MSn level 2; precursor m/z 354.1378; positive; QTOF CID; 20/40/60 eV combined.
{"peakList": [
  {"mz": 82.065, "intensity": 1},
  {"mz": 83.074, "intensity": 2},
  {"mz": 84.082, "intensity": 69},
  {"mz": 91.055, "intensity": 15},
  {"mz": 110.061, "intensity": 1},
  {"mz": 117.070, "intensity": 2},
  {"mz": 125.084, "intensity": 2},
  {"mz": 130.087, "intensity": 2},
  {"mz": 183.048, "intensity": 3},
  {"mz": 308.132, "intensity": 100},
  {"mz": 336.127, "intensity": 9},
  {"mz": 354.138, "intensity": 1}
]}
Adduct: [M+H]+
Neutral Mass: 353.1297
Precursor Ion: C17H24NO5S+
Fragments: 336.127 C17H22NO4S+, 308.132 C16H22NO3S+, 183.048 C9H11O2S+, 91.055 C7H7+, 84.082 C5H10N+
Neutral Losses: H2O (water) to 336.127; CH2O2 (formic acid (or H2O + CO)) to 308.132
Diagnostic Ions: 91.055 = benzyl/tropylium, 84.082 = tetrahydropyridinium (piperidine type)
Formula: C17H23NO5S
Rdbe: 7
Groups: carboxylic acid, amide, benzene ring, piperidine
Smiles: O=C(O)C1CCCCN1C(=O)CS(=O)(=O)CCCc1ccccc1
